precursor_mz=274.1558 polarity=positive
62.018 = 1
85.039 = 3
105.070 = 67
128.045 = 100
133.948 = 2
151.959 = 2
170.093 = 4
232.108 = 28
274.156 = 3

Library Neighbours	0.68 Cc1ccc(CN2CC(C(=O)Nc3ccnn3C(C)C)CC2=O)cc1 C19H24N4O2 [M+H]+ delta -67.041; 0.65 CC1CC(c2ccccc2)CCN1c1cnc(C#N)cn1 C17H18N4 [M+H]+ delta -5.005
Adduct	[M+H]+
Formula	C15H19N3O2
Precursor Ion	C15H20N3O2+
Name	Mavacamten
Smiles	CC(Nc1cc(=O)n(C(C)C)c(=O)[nH]1)c1ccccc1
Instrument	Orbitrap ID-X
Collision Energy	30% (normalized)
